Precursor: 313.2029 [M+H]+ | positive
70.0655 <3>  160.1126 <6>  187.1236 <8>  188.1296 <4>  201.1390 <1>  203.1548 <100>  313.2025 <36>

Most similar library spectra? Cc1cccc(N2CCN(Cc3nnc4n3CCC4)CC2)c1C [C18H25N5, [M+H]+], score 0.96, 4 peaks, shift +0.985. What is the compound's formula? C18H24N4O. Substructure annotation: tertiary amine, aniline nitrogen, benzene ring, piperazine. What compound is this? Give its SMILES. Cc1cccc(N2CCN(Cc3noc(C4CC4)n3)CC2)c1C. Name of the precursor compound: 1-[(5-cyclopropyl-1,2,4-oxadiazol-3-yl)methyl]-4-(2,3-dimethylphenyl)piperazine. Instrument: Bruker timsTOF Pro 2. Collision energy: 20 eV. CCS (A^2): 182.1.
